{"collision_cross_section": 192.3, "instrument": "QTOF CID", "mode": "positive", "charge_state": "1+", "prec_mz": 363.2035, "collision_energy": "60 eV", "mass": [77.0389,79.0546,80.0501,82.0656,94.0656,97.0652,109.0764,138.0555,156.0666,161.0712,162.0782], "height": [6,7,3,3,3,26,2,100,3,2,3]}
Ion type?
[M+H]+
Possible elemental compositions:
C13H29F3N4O2S (-0.3 ppm), C11H23F5N8 (-1.0 ppm), C18H26N4O4 (+2.3 ppm), C13H27ClN8O2 (+4.6 ppm), C18H29ClF2N2O (+7.1 ppm); 41 CHNOPSFCl formulas within 10 ppm
Write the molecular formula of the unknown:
C18H26N4O4
Inferred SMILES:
c1(C(=O)NC(c2nc(C(C)C)no2)C2CCOCC2)cc(C(C)C)on1
Best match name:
N-[(oxan-4-yl)[3-(propan-2-yl)-1,2,4-oxadiazol-5-yl]methyl]-5-(propan-2-yl)-1,2-oxazole-3-carboxamide
